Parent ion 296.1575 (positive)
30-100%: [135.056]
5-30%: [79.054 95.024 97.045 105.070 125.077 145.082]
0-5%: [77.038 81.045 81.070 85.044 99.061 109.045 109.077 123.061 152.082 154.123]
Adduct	[M+H-CH3OH]+
Formula	C16H23F2N3O2
Fragments	135.056 C7H7N2O+; 105.070 C8H9+; 95.024 C4H3N2O+
Smiles	COC1(CNC(=O)c2cnn(C3CC3)c2)CCC(C(F)F)CC1
Instrument	Bruker timsTOF Pro 2
Collision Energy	40 eV
Ccs	171.7
